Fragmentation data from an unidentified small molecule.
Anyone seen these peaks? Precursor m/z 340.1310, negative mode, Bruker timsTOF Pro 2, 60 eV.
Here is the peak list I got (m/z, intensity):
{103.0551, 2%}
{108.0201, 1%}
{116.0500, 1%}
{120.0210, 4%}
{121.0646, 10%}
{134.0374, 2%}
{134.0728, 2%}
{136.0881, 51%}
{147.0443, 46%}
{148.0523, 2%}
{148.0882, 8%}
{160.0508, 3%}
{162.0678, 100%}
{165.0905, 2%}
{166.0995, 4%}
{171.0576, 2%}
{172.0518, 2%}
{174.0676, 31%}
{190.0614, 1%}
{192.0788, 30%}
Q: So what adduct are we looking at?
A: [M-H]-
Q: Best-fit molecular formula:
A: C18H19N3O4
Q: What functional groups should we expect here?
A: lactone; amide; benzene ring; pyrazole
Q: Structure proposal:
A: O=C(Nc1cc(C2CCOCC2)[nH]n1)C1Cc2ccccc2C(=O)O1
Q: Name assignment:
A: N-[5-(oxan-4-yl)-1H-pyrazol-3-yl]-1-oxo-3,4-dihydro-1H-2-benzopyran-3-carboxamide
